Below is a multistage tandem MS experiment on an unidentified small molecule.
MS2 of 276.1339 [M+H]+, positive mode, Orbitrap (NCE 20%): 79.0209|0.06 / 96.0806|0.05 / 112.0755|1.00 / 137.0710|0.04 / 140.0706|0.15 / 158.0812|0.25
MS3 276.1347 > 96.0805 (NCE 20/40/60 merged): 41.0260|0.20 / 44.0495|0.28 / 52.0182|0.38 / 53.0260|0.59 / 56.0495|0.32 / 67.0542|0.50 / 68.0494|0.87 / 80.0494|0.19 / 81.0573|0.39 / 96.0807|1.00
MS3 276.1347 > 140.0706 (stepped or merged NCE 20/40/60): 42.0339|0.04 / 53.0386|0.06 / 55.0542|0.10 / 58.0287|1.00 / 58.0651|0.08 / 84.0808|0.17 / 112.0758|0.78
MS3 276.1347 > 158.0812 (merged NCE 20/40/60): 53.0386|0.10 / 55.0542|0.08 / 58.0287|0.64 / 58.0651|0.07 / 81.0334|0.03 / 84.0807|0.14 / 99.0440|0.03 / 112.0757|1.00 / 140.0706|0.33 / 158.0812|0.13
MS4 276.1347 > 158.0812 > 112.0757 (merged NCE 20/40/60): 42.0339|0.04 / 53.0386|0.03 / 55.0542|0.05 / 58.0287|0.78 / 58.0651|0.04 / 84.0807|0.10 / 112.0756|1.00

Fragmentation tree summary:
C14H18N3O3+ -(C8H8N2O3)-> C6H10N+
Q: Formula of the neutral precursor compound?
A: C14H17N3O3
Q: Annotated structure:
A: CNC(=O)C1(c2nc(-c3cc(C)oc3C)no2)CCC1
